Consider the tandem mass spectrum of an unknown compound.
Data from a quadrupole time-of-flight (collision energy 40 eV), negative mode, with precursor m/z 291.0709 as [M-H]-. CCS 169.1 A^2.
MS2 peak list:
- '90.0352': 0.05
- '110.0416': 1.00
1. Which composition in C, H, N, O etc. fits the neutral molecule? C15H14ClFN2O
2. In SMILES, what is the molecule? O=C(CNCc1ccccc1Cl)Nc1cccc(F)c1
3. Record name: 2-{[(2-chlorophenyl)methyl]amino}-N-(3-fluorophenyl)acetamide
